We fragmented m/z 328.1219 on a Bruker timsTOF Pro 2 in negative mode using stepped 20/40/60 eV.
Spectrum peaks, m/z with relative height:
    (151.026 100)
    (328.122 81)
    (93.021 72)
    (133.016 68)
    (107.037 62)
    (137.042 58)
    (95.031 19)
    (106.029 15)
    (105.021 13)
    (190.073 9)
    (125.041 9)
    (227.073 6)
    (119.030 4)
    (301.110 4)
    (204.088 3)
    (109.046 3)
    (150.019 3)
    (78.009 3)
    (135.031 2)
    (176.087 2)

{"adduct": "[M-H]-", "formula": "C16H16FN5O2", "smiles": "CC1CN(C(=O)Cn2cnc(C#N)n2)CC(c2ccc(F)cc2)O1"}
